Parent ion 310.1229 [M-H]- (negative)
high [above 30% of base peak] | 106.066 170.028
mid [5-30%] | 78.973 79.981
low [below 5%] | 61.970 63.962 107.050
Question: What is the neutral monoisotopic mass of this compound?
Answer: 311.1304
Question: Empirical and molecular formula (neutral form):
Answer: C14H21N3O3S
Question: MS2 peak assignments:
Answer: 170.028 C7H8NO2S-, 79.981 H2NO2S-, 78.973 HNO2S-, 63.962 O2S-, 61.970 NOS-
Question: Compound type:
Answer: Benzene and substituted derivatives / Benzenesulfonamides
Question: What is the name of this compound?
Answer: tolazamide
Question: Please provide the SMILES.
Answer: Cc1ccc(S(=O)(=O)NC(=O)NN2CCCCCC2)cc1
Question: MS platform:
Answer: Orbitrap ID-X
Question: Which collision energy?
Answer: NCE 60
